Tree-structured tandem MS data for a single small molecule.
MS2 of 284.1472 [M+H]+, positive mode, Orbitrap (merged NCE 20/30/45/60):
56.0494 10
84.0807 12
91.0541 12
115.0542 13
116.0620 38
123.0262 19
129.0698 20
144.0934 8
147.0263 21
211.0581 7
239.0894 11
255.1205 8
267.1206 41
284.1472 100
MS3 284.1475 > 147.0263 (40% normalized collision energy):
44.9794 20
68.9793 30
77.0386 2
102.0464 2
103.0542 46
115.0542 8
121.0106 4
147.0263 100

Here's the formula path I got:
C18H22NS+ -(C9H15N)-> C9H7S+
{"formula": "C18H21NS", "class": "Organoheterocyclic compounds > Piperidines > Phenylpiperidines", "smiles": "Cc1ccc(Sc2ccccc2C2CCNCC2)cc1", "name": "Tedatioxetine"}
